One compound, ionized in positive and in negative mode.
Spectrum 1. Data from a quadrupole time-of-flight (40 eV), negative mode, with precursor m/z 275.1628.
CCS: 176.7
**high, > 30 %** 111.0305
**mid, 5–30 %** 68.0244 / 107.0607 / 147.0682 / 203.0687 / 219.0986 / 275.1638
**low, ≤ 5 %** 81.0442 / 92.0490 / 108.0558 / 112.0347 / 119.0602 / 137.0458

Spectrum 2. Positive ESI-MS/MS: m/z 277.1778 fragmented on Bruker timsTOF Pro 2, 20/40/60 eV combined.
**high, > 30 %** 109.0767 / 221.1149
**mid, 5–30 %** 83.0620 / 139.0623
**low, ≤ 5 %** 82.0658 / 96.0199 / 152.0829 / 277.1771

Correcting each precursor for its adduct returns 276.1701 from 275.1628 as [M-H]-, 276.1705 from 277.1778 as [M+H]+.
FORMULA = C13H20N6O
FRAGMENTS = from the [M-H]- precursor, 219.0986 C9H11N6O-; 203.0687 C8H7N6O-; 111.0305 C3H3N4O-; 107.0607 C6H7N2-; 68.0244 C2H2N3-
SMILES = Cc1nn(C(C)(C)C)cc1C(C)NC(=O)c1c[nH]nn1
